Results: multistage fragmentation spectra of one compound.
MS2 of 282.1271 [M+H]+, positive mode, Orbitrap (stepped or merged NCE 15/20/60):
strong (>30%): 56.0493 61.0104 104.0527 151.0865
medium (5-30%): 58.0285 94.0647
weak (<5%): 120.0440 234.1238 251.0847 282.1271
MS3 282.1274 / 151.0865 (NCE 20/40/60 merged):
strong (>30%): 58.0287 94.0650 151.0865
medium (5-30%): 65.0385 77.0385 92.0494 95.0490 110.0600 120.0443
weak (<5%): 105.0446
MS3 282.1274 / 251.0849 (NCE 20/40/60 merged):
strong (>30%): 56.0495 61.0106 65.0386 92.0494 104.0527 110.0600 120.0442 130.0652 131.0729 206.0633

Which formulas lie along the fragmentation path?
C13H20N3O2S+, minus C5H9NOS gives C8H11N2O+
C13H20N3O2S+, minus CH5N gives C12H15N2O2S+
formula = C13H19N3O2S
smiles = CNC(=O)c1cccc(NC(=O)C(N)CCSC)c1
